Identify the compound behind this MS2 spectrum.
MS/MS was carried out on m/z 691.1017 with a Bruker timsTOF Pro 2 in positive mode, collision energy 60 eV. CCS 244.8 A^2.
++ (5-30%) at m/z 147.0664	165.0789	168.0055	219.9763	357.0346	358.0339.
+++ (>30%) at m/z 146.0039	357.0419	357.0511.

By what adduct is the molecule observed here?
[2M+Na]+
From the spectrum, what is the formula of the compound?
C14H14N4O2S2
Propose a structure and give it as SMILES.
Cc1ccsc1-c1nnc(SC(C)c2nc(C3CC3)no2)o1
Record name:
2-{[1-(3-cyclopropyl-1,2,4-oxadiazol-5-yl)ethyl]sulfanyl}-5-(3-methylthiophen-2-yl)-1,3,4-oxadiazole
